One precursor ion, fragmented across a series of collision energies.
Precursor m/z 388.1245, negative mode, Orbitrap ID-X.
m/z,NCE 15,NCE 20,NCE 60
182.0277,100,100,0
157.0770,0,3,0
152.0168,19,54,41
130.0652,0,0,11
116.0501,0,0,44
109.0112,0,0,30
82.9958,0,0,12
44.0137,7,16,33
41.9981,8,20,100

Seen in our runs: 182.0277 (C8H8NO2S-) tops the low-energy scan, 41.9981 (CNO-) tops the high-energy scan.
ADDUCT	[M-H]-
FORMULA	C18H20FN5O2S
SMILES	Cc1c(NC(=O)NC(CCO)c2cccs2)nnn1Cc1ccccc1F
